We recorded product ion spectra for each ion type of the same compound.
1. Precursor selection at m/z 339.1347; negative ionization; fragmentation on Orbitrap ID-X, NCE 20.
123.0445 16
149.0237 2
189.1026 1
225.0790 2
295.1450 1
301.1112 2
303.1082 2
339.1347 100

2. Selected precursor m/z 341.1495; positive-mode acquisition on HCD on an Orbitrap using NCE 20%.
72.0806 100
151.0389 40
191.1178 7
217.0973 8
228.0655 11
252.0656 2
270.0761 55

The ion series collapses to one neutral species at 340.1420 from 339.1347 as [M-H]-; 340.1422 from 341.1495 as [M+H]+.
Which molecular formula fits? C19H20N2O4
Major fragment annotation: from the [M+H]+ precursor, 270.0761 C15H12NO4+; 228.0655 C13H10NO3+; 217.0973 C12H13N2O2+; 151.0389 C8H7O3+; 72.0806 C4H10N+
Structure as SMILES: Cc1cc(=O)oc(C)c1C(=O)Nc1ccccc1C(=O)N1CCCC1
